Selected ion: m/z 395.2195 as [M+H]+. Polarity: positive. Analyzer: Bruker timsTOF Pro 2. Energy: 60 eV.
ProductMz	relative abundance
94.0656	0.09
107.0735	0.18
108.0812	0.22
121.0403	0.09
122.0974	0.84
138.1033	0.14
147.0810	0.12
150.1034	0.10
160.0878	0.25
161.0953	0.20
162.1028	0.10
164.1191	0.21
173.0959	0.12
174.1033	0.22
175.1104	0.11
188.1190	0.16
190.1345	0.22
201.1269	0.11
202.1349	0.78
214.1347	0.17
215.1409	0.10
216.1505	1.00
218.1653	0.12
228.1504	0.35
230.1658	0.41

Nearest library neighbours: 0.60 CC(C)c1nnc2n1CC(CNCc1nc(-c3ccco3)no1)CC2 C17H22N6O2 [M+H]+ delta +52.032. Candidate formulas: C19H35ClO6 (0.0 ppm), C21H26N6O2 (+1.3 ppm), C21H34N2OS2 (+2.5 ppm), C17H31F5O4 (-5.1 ppm), C22H31FO5 (-8.4 ppm); 65 CHNOPSFCl formulas within 10 ppm. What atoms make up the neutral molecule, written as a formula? C21H26N6O2. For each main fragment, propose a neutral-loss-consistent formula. 230.1658 C14H20N3+; 228.1504 C14H18N3+; 216.1505 C13H18N3+; 202.1349 C12H16N3+; 190.1345 C11H16N3+; 160.0878 C9H10N3+; 122.0974 C8H12N+; 108.0812 C7H10N+. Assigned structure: c1ccoc1-c1noc(CN2CCC3(CC2)CC3c2nnc3n2CCCCC3)n1.
